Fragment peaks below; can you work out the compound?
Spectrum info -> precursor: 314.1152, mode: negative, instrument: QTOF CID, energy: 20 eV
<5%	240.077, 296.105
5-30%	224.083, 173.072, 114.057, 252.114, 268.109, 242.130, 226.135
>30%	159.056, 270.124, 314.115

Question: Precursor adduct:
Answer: [M-H]-
Question: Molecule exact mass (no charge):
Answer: 315.1219
Question: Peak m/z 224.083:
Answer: C13H10N3O-
Question: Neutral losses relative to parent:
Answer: CO2 (carbon dioxide) to 270.124; CH2O2 (formic acid (or H2O + CO)) to 268.109
Question: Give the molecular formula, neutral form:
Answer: C16H17N3O4
Question: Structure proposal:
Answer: Cc1cccc2c(=O)n(CC(=O)N3CCCC3C(=O)O)cnc12
Question: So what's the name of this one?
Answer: (2R)-1-[2-(8-methyl-4-oxo-3,4-dihydroquinazolin-3-yl)acetyl]pyrrolidine-2-carboxylic acid
